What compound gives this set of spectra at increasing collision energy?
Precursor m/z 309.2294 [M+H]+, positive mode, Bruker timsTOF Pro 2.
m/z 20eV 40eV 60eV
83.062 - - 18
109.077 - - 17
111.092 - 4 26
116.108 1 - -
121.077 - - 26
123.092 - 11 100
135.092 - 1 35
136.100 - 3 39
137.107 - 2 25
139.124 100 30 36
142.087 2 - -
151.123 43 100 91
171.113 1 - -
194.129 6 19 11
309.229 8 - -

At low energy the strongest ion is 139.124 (C8H15N2+), but at high energy 123.092 (C7H11N2+) outgrows it.
FRAGMENTS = 194.129 C10H16N3O+; 151.123 C9H15N2+; 139.124 C8H15N2+; 137.107 C8H13N2+; 136.100 C8H12N2+; 135.092 C8H11N2+; 123.092 C7H11N2+; 121.077 C7H9N2+
FORMULA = C16H28N4O2
SMILES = CCc1nn(C)c(CC)c1CNC(=O)NCC1(C)CCCO1
